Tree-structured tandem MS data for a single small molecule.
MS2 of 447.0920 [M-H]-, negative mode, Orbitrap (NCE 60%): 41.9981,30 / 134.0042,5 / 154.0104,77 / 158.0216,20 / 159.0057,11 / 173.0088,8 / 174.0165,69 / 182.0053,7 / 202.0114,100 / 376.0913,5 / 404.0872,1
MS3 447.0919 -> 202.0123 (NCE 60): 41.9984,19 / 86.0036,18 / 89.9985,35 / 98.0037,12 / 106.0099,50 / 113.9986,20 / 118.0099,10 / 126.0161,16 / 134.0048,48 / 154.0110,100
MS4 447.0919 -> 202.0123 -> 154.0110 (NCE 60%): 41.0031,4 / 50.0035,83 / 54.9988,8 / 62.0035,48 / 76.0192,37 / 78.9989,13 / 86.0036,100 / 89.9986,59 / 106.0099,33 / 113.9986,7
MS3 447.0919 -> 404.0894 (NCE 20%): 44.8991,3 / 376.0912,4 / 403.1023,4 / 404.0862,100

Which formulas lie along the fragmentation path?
C20H14F3N4O5- -(C12H11N3O3)-> C8H3F3NO2- -(CHFO)-> C7H2F2NO-
C20H14F3N4O5- -(CHNO)-> C19H13F3N3O4-
1. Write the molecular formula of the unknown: C20H15F3N4O5
2. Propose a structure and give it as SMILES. CC1(c2ccc(CNC(=O)c3cc4c(C(F)(F)F)cc(=O)[nH]c4o3)cc2)NC(=O)NC1=O
